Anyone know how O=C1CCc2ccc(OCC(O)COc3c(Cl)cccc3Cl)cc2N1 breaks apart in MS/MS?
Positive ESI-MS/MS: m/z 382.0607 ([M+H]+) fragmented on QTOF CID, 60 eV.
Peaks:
- >30%: 134.060,147.068,163.063,174.092,176.071
- 5-30%: 106.065,118.066,120.081,122.060,132.081,135.068,146.061,148.076,190.087,204.103
